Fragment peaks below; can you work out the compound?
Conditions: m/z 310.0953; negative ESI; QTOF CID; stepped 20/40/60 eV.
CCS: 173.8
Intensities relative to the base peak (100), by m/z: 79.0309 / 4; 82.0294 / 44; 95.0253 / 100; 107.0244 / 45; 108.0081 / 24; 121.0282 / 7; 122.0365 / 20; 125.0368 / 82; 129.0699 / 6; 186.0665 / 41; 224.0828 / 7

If [M-H]- is correct, the neutral compound is 310.0953 + 1.0073 = 311.1026 Da.
At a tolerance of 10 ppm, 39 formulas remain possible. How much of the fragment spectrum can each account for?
C12H14FN5O4 -1.3 ppm, 100%
C15H13N5O3 +2.4 ppm, 100%
C9H15F2N5O5 -5.0 ppm, 100%
Tied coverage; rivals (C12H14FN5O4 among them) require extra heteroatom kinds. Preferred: C15H13N5O3, +2.4 ppm, RDBE 12.
Fragment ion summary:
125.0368 C5H5N2O2-, loss of C10H7N3O
122.0365 C5H4N3O-, loss of C10H8N2O2
108.0081 C5H2NO2-, loss of C10H10N4O
107.0244 C5H3N2O-, loss of C10H9N3O2
95.0253 C4H3N2O-, loss of C11H9N3O2
Which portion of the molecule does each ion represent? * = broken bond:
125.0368 *C(=O)c1ccc(=O)n(*)n1
107.0244 *Cn1nc(*)ccc1=O
95.0253 *c1ccc(=O)n(*)n1
In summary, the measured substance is Cc1ccc(-c2noc(Cn3nc(C(N)=O)ccc3=O)n2)cc1, of composition C15H13N5O3.
